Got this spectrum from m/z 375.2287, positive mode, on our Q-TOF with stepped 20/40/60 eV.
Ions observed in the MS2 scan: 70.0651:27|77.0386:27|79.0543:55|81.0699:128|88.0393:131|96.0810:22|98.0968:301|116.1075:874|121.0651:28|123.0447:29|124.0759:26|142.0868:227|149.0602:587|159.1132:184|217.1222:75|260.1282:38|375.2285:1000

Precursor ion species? [M+H]+. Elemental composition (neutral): C21H30N2O4. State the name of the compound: N-{[1-(2,3-dihydro-1,4-benzodioxin-6-yl)cyclopentyl]methyl}-3-(hydroxymethyl)piperidine-1-carboxamide. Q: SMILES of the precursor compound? O=C(NCC1(c2ccc3c(c2)OCCO3)CCCC1)N1CCCC(CO)C1.
